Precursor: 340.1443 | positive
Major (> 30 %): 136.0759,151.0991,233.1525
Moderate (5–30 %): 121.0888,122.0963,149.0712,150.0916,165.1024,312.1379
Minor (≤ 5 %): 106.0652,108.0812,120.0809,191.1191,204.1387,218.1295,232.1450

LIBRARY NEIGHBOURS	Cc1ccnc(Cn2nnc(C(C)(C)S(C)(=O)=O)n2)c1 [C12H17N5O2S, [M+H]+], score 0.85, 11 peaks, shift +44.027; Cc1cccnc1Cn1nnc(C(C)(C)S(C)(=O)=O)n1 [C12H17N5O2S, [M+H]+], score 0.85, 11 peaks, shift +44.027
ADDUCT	[M+H]+
FORMULA	C14H21N5O3S
SMILES	O=S(C)(=O)C(C)(C)c1nnn(Cc2ncc(C)c(OC)c2C)n1
INSTRUMENT	Bruker timsTOF Pro 2
COLLISION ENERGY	stepped 20/40/60 eV
CCS	176.6
